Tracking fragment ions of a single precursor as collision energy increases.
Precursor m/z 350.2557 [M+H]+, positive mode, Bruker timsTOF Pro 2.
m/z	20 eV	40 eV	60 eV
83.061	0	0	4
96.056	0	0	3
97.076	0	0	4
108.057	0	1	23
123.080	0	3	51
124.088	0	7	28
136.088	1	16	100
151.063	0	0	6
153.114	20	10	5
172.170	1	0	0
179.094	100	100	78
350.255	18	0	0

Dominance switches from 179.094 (C8H11N4O+) to 136.088 (C7H10N3+) across the collision energy range.
Major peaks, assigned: 179.094 C8H11N4O+; 153.114 C7H13N4+; 136.088 C7H10N3+; 124.088 C6H10N3+; 123.080 C8H11O+; 108.057 C5H6N3+. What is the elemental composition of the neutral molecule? C18H31N5O2. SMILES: CCOC1CC(NC(=O)NCCc2nnc3n2CCC3)C1(CC)CC.
